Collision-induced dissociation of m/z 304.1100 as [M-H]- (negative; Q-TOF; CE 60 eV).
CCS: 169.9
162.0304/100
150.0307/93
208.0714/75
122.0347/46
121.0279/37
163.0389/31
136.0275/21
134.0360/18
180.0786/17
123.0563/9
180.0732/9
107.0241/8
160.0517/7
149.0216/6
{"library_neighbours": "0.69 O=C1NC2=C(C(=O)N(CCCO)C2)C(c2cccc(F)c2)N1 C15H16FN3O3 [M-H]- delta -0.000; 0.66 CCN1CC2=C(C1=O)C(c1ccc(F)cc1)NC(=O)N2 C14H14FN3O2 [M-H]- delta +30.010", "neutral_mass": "305.1176", "candidate_formulas": "C15H16FN3O3 (-1.0 ppm), C17H20ClNO2 (-3.2 ppm), C8H13F2N9O2 (+4.1 ppm); 38 CHNOPSFCl formulas within 10 ppm", "formula": "C15H16FN3O3", "smiles": "C(CCO)N1CC2=C(C1=O)C(c1ccc(F)cc1)NC(=O)N2"}
